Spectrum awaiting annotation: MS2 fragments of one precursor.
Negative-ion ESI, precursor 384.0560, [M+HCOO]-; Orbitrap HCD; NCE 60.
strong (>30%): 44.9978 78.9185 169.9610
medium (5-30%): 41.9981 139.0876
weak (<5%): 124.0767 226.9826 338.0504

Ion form [M+HCOO]-; neutral M computed as 384.0560 - 44.9982 = 339.0578.
Allowing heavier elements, C14H18BrN3O2 fits at -1.3 ppm (RDBE 7).
How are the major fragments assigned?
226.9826 C8H8BrN2O-, loss of C7H11NO3
169.9610 C6H5BrN-, loss of C9H14N2O4
139.0876 C7H11N2O-, loss of C8H8BrNO3
78.9185 Br-, loss of C15H19N3O4; bromide
41.9981 CNO-, loss of C14H19BrN2O3; cyanate
Fragment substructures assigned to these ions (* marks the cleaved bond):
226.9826 *N(*)CC(=O)Nc1ccc(Br)cc1
169.9610 *Nc1ccc(Br)cc1
139.0876 *CN1CCC(C(N)=O)CC1
Confirmed: NC(=O)C1CCN(CC(=O)Nc2ccc(Br)cc2)CC1 (C14H18BrN3O2).
